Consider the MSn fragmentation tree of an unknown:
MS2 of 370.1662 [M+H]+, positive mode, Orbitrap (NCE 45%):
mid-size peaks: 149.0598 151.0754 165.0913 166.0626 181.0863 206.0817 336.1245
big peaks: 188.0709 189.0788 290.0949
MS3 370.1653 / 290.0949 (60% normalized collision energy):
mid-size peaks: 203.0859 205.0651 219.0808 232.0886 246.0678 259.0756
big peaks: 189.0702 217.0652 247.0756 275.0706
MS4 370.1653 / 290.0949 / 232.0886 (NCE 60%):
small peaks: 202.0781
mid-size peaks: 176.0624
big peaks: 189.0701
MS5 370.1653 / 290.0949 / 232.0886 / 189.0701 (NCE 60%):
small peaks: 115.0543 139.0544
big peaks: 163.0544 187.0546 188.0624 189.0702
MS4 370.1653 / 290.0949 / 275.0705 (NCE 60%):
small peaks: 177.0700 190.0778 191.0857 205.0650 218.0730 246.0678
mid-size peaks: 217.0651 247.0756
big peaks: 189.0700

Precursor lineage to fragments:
C21H24NO5+, minus C2H10NO2 gives C19H14O3+, minus C2H2O2 gives C17H12O+, minus C2H3O gives C15H9+
C21H24NO5+, minus C2H10NO2 gives C19H14O3+, minus CH3 gives C18H11O3+
{"formula": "C21H23NO5", "smiles": "COc1ccc2c(c1OC)CN(C)CCc1cc3c(cc1C(=O)C2)OCO3", "name": "Allocryptopine"}
